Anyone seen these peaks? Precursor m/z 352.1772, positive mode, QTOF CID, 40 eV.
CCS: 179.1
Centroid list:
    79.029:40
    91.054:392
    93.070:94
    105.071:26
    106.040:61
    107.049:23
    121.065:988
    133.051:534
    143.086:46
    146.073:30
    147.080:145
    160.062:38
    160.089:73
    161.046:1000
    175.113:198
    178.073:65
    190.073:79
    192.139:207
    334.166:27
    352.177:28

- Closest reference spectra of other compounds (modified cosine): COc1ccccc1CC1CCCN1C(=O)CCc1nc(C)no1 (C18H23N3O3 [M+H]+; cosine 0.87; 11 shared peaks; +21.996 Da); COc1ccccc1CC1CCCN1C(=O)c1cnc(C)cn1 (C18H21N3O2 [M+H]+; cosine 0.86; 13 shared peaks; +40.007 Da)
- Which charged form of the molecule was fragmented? [M+H]+
- MONOISOTOPIC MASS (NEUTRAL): 351.1695
- Assigned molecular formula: C19H21N5O2
- Best-matching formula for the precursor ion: C19H22N5O2+
- Which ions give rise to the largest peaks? 192.139 C12H18NO+, 175.113 C12H15O+, 161.046 C7H5N4O+, 147.080 C10H11O+, 133.051 C6H5N4+, 121.065 C8H9O+, 93.070 C7H9+, 91.054 C7H7+
- Which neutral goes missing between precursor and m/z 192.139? C7H4N4O
- Predicted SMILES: COc1ccccc1CC1CCCN1C(=O)Cc1nc2ncccn2n1
- Common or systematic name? 1-{2-[(2-methoxyphenyl)methyl]pyrrolidin-1-yl}-2-{[1,2,4]triazolo[1,5-a]pyrimidin-2-yl}ethan-1-one
